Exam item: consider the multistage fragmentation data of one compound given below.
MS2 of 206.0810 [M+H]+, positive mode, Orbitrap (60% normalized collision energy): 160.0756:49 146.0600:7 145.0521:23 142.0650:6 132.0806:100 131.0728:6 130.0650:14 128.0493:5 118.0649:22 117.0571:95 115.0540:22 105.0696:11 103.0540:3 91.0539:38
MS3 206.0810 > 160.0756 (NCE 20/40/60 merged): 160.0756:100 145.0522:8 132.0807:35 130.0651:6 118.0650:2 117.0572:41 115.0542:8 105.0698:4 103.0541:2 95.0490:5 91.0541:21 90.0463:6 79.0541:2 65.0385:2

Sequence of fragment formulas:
C11H12NO3+ -(CH2O2)-> C10H10NO+
Formula: C11H11NO3
Smiles: CN1C(=O)CC(C(=O)O)c2ccccc21
